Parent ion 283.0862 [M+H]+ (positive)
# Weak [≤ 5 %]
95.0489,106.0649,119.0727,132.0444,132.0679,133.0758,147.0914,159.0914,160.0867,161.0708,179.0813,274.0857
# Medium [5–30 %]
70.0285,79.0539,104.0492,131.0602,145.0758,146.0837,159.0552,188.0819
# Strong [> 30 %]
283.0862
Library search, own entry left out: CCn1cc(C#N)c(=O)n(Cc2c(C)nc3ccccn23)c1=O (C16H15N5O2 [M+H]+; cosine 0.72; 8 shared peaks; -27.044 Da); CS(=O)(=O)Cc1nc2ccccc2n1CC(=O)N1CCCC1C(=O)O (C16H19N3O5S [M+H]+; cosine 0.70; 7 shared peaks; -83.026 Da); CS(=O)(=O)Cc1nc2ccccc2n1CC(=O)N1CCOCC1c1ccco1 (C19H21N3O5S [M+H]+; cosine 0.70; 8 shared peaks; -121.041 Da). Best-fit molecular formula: C11H14N4O3S. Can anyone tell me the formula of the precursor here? C11H15N4O3S+. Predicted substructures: amide, sulfonamide, pyridine, imidazole. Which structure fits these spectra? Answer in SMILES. Cc1c(C(=O)NCCS(N)(=O)=O)ccc2cncn12. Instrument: Orbitrap ID-X. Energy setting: NCE 15/20/45/60 merged.
